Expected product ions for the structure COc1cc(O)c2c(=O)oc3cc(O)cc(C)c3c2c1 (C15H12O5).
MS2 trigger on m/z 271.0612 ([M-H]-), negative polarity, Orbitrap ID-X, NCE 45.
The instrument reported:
256.0365(100); 228.0419(30); 255.0287(25); 271.0600(7); 227.0342(4); 213.0187(3)
